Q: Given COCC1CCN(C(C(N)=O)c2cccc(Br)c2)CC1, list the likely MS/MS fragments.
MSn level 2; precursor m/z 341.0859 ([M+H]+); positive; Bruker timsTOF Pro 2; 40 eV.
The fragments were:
strong (>30%): 296.065 [C14H19BrNO+]
medium (5-30%): 168.965 [C7H6Br+] 133.053 [C8H7NO+] 183.976 [C7H7BrN+] 98.097 [C6H12N+] 264.039 [C13H15BrN+] 130.123 [C7H16NO+]
weak (<5%): 96.081 [C6H10N+]
